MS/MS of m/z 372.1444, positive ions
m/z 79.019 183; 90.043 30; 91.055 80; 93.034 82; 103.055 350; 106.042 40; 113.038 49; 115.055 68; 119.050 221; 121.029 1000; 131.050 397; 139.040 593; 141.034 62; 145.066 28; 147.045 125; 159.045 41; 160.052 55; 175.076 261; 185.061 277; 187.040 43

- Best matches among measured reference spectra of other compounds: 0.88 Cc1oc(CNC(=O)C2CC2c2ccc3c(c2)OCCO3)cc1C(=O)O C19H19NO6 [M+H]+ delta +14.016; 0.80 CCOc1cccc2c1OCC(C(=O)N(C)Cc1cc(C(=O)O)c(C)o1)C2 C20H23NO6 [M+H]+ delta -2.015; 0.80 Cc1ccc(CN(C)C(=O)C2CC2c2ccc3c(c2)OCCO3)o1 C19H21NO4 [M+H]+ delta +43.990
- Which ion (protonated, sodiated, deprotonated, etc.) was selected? [M+H]+
- What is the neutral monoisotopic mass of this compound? 371.1369
- Assigned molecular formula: C20H21NO6
- Structure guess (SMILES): Cc1oc(CN(C)C(=O)C2CC2c2ccc3c(c2)OCCO3)cc1C(=O)O
- Instrument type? Bruker timsTOF Pro 2
- CE: 60 eV
- CCS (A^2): 187.6
